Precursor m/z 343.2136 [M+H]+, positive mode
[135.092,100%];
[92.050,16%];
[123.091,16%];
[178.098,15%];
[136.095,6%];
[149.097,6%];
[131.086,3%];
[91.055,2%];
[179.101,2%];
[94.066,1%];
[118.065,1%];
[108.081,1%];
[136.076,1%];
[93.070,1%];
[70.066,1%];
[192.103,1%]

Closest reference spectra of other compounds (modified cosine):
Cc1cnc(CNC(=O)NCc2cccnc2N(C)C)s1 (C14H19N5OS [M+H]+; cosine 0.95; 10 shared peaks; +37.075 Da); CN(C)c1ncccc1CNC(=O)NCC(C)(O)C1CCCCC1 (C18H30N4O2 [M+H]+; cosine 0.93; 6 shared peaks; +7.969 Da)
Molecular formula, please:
C19H26N4O2
Assign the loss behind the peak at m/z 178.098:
C10H15NO
Canonical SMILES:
CCc1ccc(C2CCCN2C(=O)NCc2cccnc2N(C)C)o1
Instrument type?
Bruker timsTOF Pro 2
CE:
40 eV
CCS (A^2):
184.7
